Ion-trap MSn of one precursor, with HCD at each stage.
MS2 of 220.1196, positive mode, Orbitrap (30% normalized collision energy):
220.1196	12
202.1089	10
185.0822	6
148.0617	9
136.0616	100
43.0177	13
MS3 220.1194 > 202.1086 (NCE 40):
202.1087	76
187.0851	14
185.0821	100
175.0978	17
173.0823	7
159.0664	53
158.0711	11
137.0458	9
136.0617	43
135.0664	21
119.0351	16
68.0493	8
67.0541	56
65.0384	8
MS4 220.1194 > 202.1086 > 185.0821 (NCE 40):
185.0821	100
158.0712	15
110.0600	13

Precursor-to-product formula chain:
C10H14N5O+ -(H2O)-> C10H12N5+ -(H3N)-> C10H9N4+
Precursor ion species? [M+H]+. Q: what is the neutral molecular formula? C10H13N5O. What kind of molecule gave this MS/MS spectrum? Imidazopyrimidines. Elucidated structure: CC(=CCNc1ncnc2nc[nH]c12)CO. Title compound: trans-Zeatin.
